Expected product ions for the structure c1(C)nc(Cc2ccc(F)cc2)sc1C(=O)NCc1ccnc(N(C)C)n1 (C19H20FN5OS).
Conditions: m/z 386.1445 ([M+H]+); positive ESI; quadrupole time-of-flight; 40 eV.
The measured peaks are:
# Mass	I	Annotation
109.0453	27	C7H6F+
112.0218	5	C5H6NS+
137.0831	10
151.0982	8	C7H11N4+
152.1061	100
162.0717	5
165.0175	5
200.1062	5
206.0440	44	C11H9FNS+
208.0597	5	C11H11FNS+
234.0389	86	C12H9FNOS+
368.1345	9	C19H19FN5S+
CCS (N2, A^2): 202.7
